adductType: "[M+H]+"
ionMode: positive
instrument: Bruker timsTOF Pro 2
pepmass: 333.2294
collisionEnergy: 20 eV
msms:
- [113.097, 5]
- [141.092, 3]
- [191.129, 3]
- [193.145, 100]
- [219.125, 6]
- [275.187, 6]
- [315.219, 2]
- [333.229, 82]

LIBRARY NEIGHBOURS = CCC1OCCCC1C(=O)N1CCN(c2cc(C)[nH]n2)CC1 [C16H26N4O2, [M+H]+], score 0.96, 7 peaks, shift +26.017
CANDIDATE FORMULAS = C15H29FN4O3 (-0.7 ppm), C18H28N4O2 (+2.7 ppm), C13H28F4N4O (+6.6 ppm), C13H26F2N8 (-8.2 ppm), C15H29F5N2 (-8.9 ppm); 14 CHNOPSFCl formulas within 10 ppm
FORMULA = C18H28N4O2
PRECURSOR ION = C18H29N4O2+
FRAGMENTS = 275.187 C15H23N4O+, 219.125 C11H15N4O+, 193.145 C10H17N4+, 141.092 C8H13O2+, 113.097 C7H13O+
GROUPS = amide; piperazine; pyrazole
SMILES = CCC1OCCCC1C(=O)N1CCN(c2cc(C3CC3)n[nH]2)CC1
